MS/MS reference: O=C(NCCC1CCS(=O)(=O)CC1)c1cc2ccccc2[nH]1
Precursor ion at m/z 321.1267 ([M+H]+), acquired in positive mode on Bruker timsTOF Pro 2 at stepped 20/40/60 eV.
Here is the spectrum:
Tall [> 30 %] | 116.0502 118.0660 144.0447
Medium [5–30 %] | 89.0383 89.0412 118.0623 147.0250
